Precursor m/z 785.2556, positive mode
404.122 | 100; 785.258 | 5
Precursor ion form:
[2M+Na]+
Formula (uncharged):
C20H19N3O5
MS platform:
Bruker timsTOF Pro 2
Which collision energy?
20 eV
CCS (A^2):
259.3
